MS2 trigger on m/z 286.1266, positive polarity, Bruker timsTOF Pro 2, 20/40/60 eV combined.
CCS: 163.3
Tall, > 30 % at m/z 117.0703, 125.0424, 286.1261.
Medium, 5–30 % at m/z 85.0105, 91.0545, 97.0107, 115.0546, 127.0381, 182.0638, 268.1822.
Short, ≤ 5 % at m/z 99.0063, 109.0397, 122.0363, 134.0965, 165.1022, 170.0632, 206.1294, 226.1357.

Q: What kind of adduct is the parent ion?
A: [M+H-H2O]+
Q: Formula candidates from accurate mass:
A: C10H21N7S2 (-0.3 ppm), C15H15F2N5 (+1.1 ppm), C17H21NO2S (+1.9 ppm), C8H20F2N5O3P (+8.9 ppm), C14H25NO2S2 (-9.2 ppm); 31 CHNOPSFCl formulas within 10 ppm
Q: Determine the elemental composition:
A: C17H21NO2S
Q: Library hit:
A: N-(2-hydroxy-3-phenylpropyl)-2-methyl-2-(thiophen-2-yl)propanamide
Q: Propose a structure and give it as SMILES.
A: CC(C)(C(=O)NCC(O)Cc1ccccc1)c1cccs1
